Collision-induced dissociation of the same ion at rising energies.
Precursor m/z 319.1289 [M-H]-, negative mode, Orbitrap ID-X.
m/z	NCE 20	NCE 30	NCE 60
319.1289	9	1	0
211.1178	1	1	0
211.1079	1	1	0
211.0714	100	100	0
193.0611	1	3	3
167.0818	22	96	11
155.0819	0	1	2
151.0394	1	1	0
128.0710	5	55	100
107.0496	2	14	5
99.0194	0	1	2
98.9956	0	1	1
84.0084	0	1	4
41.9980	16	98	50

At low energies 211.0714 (C9H11N2O4-) dominates the spectrum; 128.0710 (C6H10NO2-) does so at high energies.
Q: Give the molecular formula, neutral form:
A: C16H20N2O5
Q: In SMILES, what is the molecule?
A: CC1(C(=O)O)CCCN1C(=O)CNC(=O)OCc1ccccc1
